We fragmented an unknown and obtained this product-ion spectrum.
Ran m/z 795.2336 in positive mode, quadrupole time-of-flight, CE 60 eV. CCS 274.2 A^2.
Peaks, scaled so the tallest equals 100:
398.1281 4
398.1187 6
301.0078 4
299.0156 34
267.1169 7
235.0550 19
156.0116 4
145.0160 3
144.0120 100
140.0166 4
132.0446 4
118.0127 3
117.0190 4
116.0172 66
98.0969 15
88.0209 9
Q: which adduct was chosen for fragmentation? [2M+H]+
Monoisotopic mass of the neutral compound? 397.1130
Key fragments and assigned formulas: 299.0156 C11H11N2O4S2+, 156.0116 C6H6NO2S+, 144.0120 C5H6NO2S+, 140.0166 C6H6NOS+, 132.0446 C8H6NO+, 116.0172 C4H6NOS+, 98.0969 C6H12N+, 88.0209 C3H6NS+
Elemental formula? C17H23N3O4S2
How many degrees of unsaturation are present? 8
Which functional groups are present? amide; lactam; sulfonamide; thioether; benzene ring
Connectivity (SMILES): O=C(CN1CSCC1=O)Nc1ccc(S(=O)(=O)N2CCCCCC2)cc1
